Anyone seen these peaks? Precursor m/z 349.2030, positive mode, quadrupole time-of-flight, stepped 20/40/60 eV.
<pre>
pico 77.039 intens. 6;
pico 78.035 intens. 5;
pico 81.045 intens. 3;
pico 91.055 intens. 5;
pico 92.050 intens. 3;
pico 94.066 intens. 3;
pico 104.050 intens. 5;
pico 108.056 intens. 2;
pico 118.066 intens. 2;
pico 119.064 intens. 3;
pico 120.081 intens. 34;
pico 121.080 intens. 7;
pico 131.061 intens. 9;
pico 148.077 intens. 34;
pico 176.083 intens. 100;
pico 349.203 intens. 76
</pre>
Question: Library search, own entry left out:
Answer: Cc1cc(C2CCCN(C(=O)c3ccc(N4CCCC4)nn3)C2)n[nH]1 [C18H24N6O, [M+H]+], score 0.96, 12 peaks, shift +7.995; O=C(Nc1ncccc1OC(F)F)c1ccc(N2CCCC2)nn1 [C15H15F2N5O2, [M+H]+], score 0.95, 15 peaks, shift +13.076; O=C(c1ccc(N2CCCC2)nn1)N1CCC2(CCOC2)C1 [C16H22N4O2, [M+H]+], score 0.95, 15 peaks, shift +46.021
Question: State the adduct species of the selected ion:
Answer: [M+H]+
Question: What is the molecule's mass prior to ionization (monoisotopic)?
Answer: 348.1950
Question: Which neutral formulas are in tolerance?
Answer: C18H25FN4O2 (-1.2 ppm), C21H24N4O (+2.0 ppm), C13H25F5N4O (+2.5 ppm); 34 CHNOPSFCl formulas within 10 ppm
Question: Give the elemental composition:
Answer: C21H24N4O
Question: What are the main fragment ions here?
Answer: 176.083 C9H10N3O+; 131.061 C8H7N2+; 77.039 C6H5+
Question: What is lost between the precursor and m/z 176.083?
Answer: C12H15N
Question: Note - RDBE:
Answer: 12
Question: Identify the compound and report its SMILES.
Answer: O=C(c1ccc(N2CCCC2)nn1)N1CC2(CCCC2)c2ccccc21
Question: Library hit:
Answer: 1'-[6-(pyrrolidin-1-yl)pyridazine-3-carbonyl]-1',2'-dihydrospiro[cyclopentane-1,3'-indole]
